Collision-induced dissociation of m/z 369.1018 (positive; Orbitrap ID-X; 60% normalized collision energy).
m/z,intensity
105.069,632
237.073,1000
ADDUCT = [M+Na]+
FORMULA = C18H16F2N2O3
SMILES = COc1ccc(NC(=O)c2c(F)cccc2F)cc1N1CCCC1=O
